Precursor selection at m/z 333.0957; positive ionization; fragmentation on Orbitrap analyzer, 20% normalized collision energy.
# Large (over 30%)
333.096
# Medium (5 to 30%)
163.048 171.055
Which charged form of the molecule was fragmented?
[M+H]+
Computed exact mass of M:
332.0885
MolecularFormula:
C16H11F3N4O
Give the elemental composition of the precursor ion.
C16H12F3N4O+
Determine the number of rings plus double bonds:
12
SMILES:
n1cccc2c(NC(=O)c3cc(C(F)(F)F)nc(C)n3)cccc12
